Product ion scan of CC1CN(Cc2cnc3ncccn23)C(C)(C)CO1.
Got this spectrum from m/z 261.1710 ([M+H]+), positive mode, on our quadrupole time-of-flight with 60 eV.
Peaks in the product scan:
70.0648 10 C4H8N+
72.0810 4 C4H10N+
79.0288 31
80.0365 3
93.0446 8
106.0405 12
120.0560 100 C6H6N3+
132.0560 7 C7H6N3+
133.0645 2
134.0716 3 C7H8N3+
CCS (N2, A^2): 160.6
